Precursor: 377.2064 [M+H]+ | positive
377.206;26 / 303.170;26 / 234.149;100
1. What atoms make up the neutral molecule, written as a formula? C20H28N2O5
2. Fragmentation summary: 303.170 C17H23N2O3+, 234.149 C14H20NO2+
3. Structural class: Amino acids, peptides, and analogues
4. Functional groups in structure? carboxylic acid, ester, amide, secondary amine, benzene ring, pyrrolidine
5. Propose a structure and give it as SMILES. CCOC(=O)C(CCc1ccccc1)NC(C)C(=O)N1CCCC1C(=O)O
6. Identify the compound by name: enalapril
7. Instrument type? Orbitrap ID-X
8. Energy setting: NCE 20
